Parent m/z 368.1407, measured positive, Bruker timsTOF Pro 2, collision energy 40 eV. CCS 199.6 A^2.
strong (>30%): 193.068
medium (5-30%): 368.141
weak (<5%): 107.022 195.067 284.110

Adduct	[M+Na]+
Neutral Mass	345.1511
Candidate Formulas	C18H23N3O2S (+1.1 ppm), C13H24ClN7S (+3.6 ppm), C13H29FNO4PS (-7.0 ppm); 56 CHNOPSFCl formulas within 10 ppm
Formula	C18H23N3O2S
Smiles	c1(C)nc(C2(NC(=O)c3cc4c(s3)CCCCCC4)CCC2)no1
